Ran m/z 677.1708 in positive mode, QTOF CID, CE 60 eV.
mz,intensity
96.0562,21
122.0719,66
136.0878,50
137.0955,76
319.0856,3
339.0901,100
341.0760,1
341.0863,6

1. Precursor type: [2M+H]+
2. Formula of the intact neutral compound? C15H13F3N4S
3. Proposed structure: Cc1nnc(CSc2ccc(C#N)c(C(F)(F)F)c2)n1C1CC1
